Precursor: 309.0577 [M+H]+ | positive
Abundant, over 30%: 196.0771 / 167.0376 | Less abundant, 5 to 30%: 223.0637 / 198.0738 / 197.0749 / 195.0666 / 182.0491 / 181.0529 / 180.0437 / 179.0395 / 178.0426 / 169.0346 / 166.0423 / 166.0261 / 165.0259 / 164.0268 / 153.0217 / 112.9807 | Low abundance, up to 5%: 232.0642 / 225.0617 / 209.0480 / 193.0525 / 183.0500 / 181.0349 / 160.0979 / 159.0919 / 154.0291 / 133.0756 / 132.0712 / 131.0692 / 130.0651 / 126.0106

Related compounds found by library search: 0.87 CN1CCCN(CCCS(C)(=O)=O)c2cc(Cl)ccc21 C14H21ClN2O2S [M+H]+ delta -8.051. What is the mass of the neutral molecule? 308.0499. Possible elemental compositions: C13H13ClN4OS (+1.8 ppm), C11H6F6N4 (+2.5 ppm), C8H13ClF4N4S (+6.1 ppm), C9H13ClN4O6 (-6.3 ppm), C9H17N4O2PS2 (-8.5 ppm); 80 CHNOPSFCl formulas within 10 ppm. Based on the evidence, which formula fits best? C13H13ClN4OS. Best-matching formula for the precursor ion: C13H14ClN4OS+. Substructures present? amide; aniline nitrogen; benzene ring; aryl chloride. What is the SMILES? O=C(c1cnsn1)N1CCCN(C)c2ccc(Cl)cc21. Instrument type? Bruker timsTOF Pro 2. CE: 40 eV. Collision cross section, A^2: 163.9.
